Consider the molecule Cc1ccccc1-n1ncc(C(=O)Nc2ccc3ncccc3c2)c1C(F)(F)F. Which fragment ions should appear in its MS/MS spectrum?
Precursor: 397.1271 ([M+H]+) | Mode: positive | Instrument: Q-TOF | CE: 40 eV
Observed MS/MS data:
# Ion m/z	Intensity [%]
128.050	77
145.076	11
146.061	45
171.056	16
253.058	9
284.118	6
377.122	78
397.129	100
CCS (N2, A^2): 196.1
